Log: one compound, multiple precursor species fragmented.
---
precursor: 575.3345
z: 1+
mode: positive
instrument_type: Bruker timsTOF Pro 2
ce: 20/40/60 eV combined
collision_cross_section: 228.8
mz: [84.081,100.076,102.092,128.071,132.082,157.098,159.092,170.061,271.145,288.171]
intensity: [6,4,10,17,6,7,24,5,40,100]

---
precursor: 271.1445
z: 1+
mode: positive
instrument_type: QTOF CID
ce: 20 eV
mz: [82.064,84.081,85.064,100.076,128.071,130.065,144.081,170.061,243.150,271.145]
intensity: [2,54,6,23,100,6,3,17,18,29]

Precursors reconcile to 287.1636 from 575.3345 as [2M+H]+, 287.1638 from 271.1445 as [M+H-NH3]+.
1. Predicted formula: C16H21N3O2
2. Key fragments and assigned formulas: from the [2M+H]+ precursor, 288.171 C16H22N3O2+, 271.145 C16H19N2O2+, 159.092 C10H11N2+, 128.071 C6H10NO2+, 102.092 C5H12NO+
3. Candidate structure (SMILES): NC(Cc1c[nH]c2ccccc12)C(=O)N1CCCC(O)C1
